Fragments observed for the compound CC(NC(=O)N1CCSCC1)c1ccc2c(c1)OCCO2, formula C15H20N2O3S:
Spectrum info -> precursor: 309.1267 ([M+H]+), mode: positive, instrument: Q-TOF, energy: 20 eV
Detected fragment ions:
# Major
163.076
# Moderate
104.053, 130.033, 173.075
# Minor
147.059
Collision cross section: 173.5
